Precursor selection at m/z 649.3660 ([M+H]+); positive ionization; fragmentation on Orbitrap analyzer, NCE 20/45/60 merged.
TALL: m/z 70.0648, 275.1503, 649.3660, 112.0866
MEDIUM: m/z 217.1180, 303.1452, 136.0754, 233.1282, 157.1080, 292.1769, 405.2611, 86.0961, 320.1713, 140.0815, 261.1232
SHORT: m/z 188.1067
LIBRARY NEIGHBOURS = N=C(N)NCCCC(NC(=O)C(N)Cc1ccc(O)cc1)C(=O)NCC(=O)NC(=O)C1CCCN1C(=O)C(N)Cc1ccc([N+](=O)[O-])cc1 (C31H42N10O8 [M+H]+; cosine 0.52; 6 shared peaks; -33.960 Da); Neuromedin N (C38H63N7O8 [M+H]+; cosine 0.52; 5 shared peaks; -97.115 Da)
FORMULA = C30H48N8O8
SMILES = CC(C)CC(NC(=O)C(Cc1ccc(O)cc1)NC(=O)C(N)CCCN=C(N)N)C(=O)N1CCCC1C(=O)NC(C(=O)O)C(C)O
NAME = proctolin
